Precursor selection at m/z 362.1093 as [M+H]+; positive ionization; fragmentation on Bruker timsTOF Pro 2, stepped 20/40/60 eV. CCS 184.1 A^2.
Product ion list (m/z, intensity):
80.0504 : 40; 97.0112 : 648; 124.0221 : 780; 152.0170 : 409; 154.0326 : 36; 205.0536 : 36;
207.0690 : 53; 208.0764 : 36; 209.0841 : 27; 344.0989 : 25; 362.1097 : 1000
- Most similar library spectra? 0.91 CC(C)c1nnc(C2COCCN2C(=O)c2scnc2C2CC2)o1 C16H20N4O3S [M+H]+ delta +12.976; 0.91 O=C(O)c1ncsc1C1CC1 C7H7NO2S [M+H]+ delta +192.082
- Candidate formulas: C18H20ClN3OS (+1.3 ppm), C14H26Cl2FNO2S (-7.0 ppm), C12H20Cl2F3N5 (-7.6 ppm); 98 CHNOPSFCl formulas within 10 ppm
- What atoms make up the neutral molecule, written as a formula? C18H20ClN3OS
- Assign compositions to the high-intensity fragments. 207.0690 C11H12ClN2+, 205.0536 C11H10ClN2+, 154.0326 C7H8NOS+, 152.0170 C7H6NOS+, 124.0221 C6H6NS+
- Deduced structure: O=C(Nc1cc(Cl)ccc1N1CCCCC1)c1scnc1C1CC1
